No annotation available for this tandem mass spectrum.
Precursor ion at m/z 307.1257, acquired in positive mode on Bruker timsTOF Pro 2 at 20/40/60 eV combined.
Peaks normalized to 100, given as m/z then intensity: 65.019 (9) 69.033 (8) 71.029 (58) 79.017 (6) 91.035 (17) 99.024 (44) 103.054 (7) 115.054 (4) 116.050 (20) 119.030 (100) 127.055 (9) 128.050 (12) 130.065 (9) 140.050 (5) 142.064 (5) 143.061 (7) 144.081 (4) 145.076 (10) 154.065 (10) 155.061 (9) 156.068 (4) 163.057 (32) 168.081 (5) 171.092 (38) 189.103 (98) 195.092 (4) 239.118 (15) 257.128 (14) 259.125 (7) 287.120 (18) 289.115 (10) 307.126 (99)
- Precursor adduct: [M+H]+
- Which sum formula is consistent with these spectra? C16H16F2N2O2
- Substructures: amide; nitrile; benzene ring; morpholine
- Can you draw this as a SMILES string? N1(C(=O)C2C(C)C2(F)F)CCOC(c2cccc(C#N)c2)C1
- Name: 3-[4-(2,2-difluoro-3-methylcyclopropanecarbonyl)morpholin-2-yl]benzonitrile
